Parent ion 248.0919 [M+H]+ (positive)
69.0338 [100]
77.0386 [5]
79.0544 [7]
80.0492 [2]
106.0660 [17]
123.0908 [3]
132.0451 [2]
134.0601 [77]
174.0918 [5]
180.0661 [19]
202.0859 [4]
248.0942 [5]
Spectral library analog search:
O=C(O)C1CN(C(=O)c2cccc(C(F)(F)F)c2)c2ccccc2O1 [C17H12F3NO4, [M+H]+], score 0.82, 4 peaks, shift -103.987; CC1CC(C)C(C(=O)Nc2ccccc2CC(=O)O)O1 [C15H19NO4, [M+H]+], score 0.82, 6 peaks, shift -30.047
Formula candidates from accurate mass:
C5H15ClFN5O3 (-0.5 ppm), C13H13NO4 (+0.7 ppm), C7H14N5O3P (+4.8 ppm), C14H14FNS (+6.2 ppm), C11H10FN5O (-9.4 ppm); 13 CHNOPSFCl formulas within 10 ppm
Composition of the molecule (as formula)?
C13H13NO4
Precursor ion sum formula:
C13H14NO4+
Exercise: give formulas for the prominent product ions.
180.0661 C9H10NO3+, 134.0601 C8H8NO+, 69.0338 C4H5O+
Which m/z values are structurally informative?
77.0386 = phenyl
Equivalents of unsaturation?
8
Notes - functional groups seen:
carboxylic acid; amide; benzene ring
Output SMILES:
O=C(O)C1CN(C(=O)C2CC2)c2ccccc2O1
Instrument:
Bruker timsTOF Pro 2
CE:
stepped 20/40/60 eV
Collision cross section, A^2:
148.8
